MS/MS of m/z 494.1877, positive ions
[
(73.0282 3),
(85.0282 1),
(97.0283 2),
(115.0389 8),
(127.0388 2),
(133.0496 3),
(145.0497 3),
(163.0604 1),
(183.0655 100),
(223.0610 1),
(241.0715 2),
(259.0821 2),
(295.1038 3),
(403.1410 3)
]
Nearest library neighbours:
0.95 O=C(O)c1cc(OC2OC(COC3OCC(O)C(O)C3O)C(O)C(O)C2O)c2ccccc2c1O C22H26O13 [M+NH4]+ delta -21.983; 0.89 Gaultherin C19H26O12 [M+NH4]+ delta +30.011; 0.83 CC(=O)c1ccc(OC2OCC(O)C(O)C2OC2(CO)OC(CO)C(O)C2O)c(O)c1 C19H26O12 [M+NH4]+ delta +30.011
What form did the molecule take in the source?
[M+NH4]+
Exact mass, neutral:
476.1530
Possible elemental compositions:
C20H28O13 (+1.9 ppm), C25H25ClN6S (-2.4 ppm), C15H25F4N6O5P (-4.5 ppm); 174 CHNOPSFCl formulas within 5 ppm
So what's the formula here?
C20H28O13
Ion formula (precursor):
C20H32NO13+
Ontology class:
Organic oxygen compounds > Organooxygen compounds > Carbohydrates and carbohydrate conjugates
Give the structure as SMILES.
COC(=O)c1ccc(OC)cc1OC1OC(COC2OCC(O)C(O)C2O)C(O)C(O)C1O
Which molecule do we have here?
Primeverin
Instrument:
Orbitrap ID-X
CE:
NCE 15
